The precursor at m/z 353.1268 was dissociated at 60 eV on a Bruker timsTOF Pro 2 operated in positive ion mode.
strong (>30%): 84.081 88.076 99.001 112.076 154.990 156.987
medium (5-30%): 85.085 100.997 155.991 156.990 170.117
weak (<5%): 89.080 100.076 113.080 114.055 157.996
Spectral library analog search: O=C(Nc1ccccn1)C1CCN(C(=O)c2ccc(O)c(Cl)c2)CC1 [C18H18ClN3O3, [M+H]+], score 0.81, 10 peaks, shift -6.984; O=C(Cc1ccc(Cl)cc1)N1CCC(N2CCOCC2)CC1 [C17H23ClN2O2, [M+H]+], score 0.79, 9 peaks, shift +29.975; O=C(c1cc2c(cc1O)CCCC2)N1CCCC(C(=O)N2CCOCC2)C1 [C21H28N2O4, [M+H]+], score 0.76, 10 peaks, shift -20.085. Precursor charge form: [M+H]+. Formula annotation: C17H21ClN2O4. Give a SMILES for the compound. O=C(c1c(O)cccc1Cl)N1CCCC(C(=O)N2CCOCC2)C1.
